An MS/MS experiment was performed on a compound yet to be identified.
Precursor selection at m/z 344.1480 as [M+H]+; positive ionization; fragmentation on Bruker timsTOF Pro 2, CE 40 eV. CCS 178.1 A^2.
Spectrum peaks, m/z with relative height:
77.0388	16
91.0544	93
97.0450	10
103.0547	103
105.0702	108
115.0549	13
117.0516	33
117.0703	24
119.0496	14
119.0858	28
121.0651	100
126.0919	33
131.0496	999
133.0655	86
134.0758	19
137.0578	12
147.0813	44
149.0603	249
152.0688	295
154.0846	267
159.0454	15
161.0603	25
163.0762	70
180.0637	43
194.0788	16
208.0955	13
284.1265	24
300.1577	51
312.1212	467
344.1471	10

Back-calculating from [M+H]+, 344.1480 - 1.0073 yields a neutral mass of 343.1407 Da.
Within 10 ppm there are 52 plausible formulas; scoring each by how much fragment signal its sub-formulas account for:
C13H22N5O4P -0.6 ppm, 98%
C12H18FN7O4 +0.9 ppm, 100%
C14H22ClN5O3 -1.1 ppm, 98%
C17H20F3NO3 +3.5 ppm, 100%
C15H17N7O3 +4.2 ppm, 99%
Fragment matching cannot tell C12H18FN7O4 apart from C17H20F3NO3; the correct formula is C17H20F3NO3 (+3.5 ppm, RDBE 7).
Top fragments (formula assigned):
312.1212 C16H17F3NO2+, loss of methanol (CH4O)
154.0846 C6H11F3N+, loss of C11H10O3
152.0688 C6H9F3N+, loss of C11H12O3
131.0496 C9H7O+, loss of C8H14F3NO2
121.0651 C8H9O+, loss of C9H12F3NO2
105.0702 C8H9+, loss of C9H12F3NO3
103.0547 C8H7+, loss of C9H14F3NO3
Assigned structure COC(=O)c1ccc(CCC(=O)N2CCCC(C(F)(F)F)C2)cc1; molecular formula C17H20F3NO3.
